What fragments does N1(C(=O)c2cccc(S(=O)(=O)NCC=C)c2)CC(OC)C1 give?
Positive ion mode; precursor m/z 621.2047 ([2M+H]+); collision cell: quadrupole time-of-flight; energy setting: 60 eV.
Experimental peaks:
105.034;9 | 121.029;4 | 132.045;2 | 168.996;21 | 176.070;3 | 184.007;25
190.087;11 | 224.038;100 | 311.106;14
Ion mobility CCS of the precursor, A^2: 238.3
